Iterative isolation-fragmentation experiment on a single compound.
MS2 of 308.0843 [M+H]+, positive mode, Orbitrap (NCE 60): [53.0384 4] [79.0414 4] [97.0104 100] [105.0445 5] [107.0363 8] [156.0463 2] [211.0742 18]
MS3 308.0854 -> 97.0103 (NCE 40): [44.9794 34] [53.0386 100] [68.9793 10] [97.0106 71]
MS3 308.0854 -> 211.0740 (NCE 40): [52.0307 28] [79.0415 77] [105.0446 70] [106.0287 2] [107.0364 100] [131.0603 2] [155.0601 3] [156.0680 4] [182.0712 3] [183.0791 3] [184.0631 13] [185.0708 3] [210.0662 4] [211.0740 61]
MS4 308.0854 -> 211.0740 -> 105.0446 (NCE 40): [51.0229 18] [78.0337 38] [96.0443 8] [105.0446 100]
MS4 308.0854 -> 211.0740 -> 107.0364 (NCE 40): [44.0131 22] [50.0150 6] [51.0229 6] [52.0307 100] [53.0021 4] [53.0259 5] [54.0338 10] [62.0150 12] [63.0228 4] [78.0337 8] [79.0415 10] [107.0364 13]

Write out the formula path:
C17H14N3OS+ -(C12H9N3O)-> C5H5S+
C17H14N3OS+ -(C5H5S)-> C12H9N3O+ -(C6H4NO)-> C6H5N2+
FORMULA: C17H13N3OS
SMILES: c1cncc(-c2nc3cc(NCc4cccs4)ccc3o2)c1
